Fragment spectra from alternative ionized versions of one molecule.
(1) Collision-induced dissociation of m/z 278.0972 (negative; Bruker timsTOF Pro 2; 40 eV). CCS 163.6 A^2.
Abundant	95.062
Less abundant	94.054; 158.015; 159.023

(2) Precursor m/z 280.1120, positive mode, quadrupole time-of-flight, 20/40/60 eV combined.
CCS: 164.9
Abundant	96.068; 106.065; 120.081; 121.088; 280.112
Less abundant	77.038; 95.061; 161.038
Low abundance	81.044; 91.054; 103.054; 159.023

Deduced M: 279.1045 from 278.0972 as [M-H]-; 279.1047 from 280.1120 as [M+H]+.
{"formula": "C13H17N3O2S", "fragments": "from the [M-H]- precursor, 159.023 C5H7N2O2S-; 158.015 C5H6N2O2S-; 95.062 C5H7N2-; 94.054 C5H6N2-", "smiles": "Cc1ccc(NS(=O)(=O)c2c(C)n[nH]c2C)c(C)c1"}
